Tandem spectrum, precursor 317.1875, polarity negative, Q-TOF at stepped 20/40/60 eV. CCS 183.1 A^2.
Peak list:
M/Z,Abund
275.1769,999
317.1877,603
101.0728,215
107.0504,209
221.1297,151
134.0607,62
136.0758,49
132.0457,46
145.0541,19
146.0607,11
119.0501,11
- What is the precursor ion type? [M-H]-
- Anyone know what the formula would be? C18H26N2O3
- SMILES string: CC(=O)NC(C)(C)C(=O)NCc1ccc(C)cc1OCC1CC1
